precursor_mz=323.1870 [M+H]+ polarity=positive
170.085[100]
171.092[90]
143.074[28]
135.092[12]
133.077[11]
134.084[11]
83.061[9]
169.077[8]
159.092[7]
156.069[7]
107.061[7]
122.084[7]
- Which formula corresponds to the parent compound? C19H22N4O
- Elemental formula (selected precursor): C19H23N4O+
- Which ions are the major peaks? 171.092 C11H11N2+; 170.085 C11H10N2+; 143.074 C10H9N+
- Canonical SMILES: Cc1cc(NCC2CCOC2c2nccn2C)c2ccccc2n1
- Which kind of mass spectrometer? Bruker timsTOF Pro 2
- Which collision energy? 60 eV
- Collision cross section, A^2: 176.9
